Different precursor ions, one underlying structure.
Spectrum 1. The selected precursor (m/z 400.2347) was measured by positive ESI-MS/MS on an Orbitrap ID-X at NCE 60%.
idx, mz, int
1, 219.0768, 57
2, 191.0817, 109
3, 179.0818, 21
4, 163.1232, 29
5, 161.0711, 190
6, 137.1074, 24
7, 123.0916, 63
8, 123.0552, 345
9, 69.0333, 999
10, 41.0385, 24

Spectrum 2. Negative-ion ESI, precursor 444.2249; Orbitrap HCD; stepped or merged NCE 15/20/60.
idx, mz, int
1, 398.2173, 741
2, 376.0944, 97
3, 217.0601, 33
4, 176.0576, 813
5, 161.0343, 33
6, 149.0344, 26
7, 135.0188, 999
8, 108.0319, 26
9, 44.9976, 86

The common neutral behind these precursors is 399.2274 from 400.2347 as [M+H]+, 399.2267 from 444.2249 as [M+HCOO]-.
Formula: C21H29N5O3
Name: N-[6-({METHYL[3-(1,3,5-TRIMETHYL-1H-PYRAZOL-4-YL)PROPYL]CARBAMOYL}METHOXY)PYRIDIN-3-YL]CYCLOPROPANECARBOXAMIDE
Smiles: Cc1nn(C)c(C)c1CCCN(C)C(=O)COc1ccc(NC(=O)C2CC2)cn1
